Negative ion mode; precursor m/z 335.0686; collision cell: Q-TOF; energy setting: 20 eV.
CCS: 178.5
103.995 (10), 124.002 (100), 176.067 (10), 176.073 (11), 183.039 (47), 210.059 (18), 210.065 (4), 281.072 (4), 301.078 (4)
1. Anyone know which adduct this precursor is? [M-H]-
2. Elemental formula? C13H15F3N2O3S
3. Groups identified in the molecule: amide, imide, methoxy, urea, thioether, benzene ring, trifluoromethyl
4. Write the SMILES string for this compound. c1ccc(OC)cc1CSCC(=O)NC(=O)NCC(F)(F)F
5. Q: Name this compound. 1-(2-{[(3-methoxyphenyl)methyl]sulfanyl}acetyl)-3-(2,2,2-trifluoroethyl)urea
